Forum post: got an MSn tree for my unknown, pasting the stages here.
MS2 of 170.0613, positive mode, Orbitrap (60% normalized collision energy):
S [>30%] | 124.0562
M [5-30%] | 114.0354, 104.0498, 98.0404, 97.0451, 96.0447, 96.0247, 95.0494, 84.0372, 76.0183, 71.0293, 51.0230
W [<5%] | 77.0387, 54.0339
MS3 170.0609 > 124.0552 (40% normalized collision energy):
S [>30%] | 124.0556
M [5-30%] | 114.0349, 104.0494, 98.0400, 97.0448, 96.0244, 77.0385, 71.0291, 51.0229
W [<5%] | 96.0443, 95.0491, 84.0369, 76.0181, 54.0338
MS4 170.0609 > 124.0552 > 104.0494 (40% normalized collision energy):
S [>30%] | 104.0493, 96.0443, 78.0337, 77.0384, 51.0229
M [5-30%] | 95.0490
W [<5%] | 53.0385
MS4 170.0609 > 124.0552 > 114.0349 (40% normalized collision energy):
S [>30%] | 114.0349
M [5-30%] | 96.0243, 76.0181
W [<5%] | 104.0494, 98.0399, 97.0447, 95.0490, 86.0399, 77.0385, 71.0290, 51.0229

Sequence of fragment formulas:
C8H9FNO2+ -(CH2O2)-> C7H7FN+ -(FH)-> C7H6N+
- Which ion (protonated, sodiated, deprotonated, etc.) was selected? [M+H]+
- What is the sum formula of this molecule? C8H8FNO2
- SMILES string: CC(C(=O)O)c1ncccc1F
